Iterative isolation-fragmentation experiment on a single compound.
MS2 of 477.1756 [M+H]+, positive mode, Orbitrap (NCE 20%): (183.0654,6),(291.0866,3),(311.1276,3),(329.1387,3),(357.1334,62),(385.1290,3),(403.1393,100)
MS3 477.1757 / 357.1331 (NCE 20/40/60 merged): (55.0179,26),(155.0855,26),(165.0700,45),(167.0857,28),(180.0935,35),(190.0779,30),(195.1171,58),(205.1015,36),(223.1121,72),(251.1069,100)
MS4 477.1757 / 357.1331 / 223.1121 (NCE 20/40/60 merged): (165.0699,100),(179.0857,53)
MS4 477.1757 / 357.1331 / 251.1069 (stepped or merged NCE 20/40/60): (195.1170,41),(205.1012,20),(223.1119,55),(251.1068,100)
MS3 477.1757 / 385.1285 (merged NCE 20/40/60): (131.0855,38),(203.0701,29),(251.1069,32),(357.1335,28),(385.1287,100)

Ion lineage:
C24H29O10+, minus C4H8O4 gives C20H21O6+, minus C4H6O5 gives C16H15O+
C24H29O10+, minus C4H8O4 gives C20H21O6+, minus C3H6O4 gives C17H15O2+
C24H29O10+, minus C3H8O3 gives C21H21O7+
Which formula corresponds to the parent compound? C24H28O10
Superclass/class: Prenol lipids / Terpene lactones
Predicted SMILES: COC(=O)C1(O)C(OC(C)=O)CCC2C3(CC(c4ccoc4)OC3=O)C(C)=CCC21C(=O)OC
